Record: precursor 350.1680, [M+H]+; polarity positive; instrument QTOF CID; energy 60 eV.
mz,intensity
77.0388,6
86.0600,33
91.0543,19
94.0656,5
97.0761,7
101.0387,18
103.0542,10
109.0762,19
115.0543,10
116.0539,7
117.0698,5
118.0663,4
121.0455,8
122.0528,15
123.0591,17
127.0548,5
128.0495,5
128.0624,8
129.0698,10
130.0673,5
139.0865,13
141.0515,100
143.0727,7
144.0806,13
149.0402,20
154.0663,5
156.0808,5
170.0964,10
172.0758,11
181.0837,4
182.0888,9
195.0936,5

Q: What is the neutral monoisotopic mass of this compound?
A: 349.1602
Q: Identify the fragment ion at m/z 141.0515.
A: C8H7F2+
Q: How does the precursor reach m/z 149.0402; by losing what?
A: C9H16FN3O
Q: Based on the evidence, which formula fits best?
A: C18H21F2N3O2
Q: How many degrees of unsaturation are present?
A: 9
Q: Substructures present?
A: amide, benzene ring, morpholine, pyrazole
Q: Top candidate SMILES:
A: O1CCN(C(=O)Cc2cccc(C(F)F)c2)C(c2c(C)n[nH]c2C)C1
